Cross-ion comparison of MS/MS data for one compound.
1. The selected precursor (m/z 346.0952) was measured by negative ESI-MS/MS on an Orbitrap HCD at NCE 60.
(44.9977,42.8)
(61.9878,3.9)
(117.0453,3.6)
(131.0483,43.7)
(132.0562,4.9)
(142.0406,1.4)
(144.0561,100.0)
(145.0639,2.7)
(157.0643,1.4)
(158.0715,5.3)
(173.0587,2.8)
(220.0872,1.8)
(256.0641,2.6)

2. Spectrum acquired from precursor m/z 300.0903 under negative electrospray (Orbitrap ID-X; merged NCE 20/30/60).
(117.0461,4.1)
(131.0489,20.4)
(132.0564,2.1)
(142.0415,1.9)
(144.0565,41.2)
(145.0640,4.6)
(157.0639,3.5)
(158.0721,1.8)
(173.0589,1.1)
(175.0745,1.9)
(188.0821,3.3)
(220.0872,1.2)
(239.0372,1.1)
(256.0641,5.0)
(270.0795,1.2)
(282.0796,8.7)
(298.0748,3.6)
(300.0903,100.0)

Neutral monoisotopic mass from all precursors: 301.0970 from 346.0952 as [M+HCOO]-; 301.0976 from 300.0903 as [M-H]-.
Q: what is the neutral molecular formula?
C16H16ClN3O
Which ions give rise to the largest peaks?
from the [M-H]- precursor, 282.0796 C16H13ClN3-; 256.0641 C14H11ClN3-; 145.0640 C8H7N3-; 144.0565 C8H6N3-; 131.0489 C7H5N3-
Annotated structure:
OCCNc1nc2ccccc2n1Cc1cccc(Cl)c1
